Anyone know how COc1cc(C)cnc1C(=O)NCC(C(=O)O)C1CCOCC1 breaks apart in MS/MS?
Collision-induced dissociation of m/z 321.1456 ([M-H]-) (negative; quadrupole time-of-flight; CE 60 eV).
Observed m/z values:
m/z	rel_int	assignment
151.0488	5
133.0504	8
133.0393	21	C7H5N2O-
125.0601	38	C7H9O2-
108.0455	100	C6H6NO-
107.0390	12	C6H5NO-
93.0218	15	C5H3NO-
92.0501	44	C6H6N-
67.0192	5	C4H3O-
